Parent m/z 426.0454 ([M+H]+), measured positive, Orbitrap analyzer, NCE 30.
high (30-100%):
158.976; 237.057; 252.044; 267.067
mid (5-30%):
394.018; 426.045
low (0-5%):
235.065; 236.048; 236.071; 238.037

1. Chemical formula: C18H17Cl2N3O3S
2. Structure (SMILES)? COCc1cnc2c(c1SCc1ccc(Cl)cc1Cl)c(=O)n(C)c(=O)n2C
